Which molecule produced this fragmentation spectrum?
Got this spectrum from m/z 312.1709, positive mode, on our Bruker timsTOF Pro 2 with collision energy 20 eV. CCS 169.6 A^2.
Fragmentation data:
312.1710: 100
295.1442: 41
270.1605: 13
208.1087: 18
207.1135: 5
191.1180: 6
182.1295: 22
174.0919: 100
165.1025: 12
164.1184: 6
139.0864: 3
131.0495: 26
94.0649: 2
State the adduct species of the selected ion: [M+H]+
What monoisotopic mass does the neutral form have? 311.1634
Annotate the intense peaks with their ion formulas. 295.1442 C18H19N2O2+; 174.0919 C11H12NO+; 131.0495 C9H7O+
State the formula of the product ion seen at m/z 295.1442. C18H19N2O2+
What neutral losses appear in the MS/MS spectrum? H3N (ammonia) to 295.1442
Neutral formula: C18H21N3O2
What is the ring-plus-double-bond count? 10
Proposed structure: O=c1cc(CN2CCNC(=O)CC2c2ccccc2)ccn1C
